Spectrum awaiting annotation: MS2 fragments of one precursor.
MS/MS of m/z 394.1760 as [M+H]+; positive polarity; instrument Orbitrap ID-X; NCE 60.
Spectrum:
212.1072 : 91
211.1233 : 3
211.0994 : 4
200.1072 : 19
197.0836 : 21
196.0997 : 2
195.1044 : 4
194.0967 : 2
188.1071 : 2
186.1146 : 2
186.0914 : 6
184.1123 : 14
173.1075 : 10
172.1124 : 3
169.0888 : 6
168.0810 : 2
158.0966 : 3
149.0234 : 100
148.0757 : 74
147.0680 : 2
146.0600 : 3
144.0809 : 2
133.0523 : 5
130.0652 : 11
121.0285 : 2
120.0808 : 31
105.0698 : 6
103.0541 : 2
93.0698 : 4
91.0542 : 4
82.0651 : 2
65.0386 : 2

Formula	C22H23N3O4
Smiles	Cc1ccc2c(c1)C(=O)NC1(CCN(C(=O)c3ccc4c(c3)OCO4)CC1)N2C
